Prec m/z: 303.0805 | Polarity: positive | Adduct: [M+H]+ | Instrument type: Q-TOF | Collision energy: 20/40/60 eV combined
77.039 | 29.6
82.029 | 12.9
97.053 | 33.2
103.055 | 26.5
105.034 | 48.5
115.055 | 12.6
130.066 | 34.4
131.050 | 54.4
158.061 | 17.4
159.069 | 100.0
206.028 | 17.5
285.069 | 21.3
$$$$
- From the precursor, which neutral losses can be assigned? H2O (water) to 285.069
- Elemental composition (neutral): C15H14N2O3S
- Translate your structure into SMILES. Cc1cc(CS(=O)Cc2cc(-c3ccccc3)on2)no1
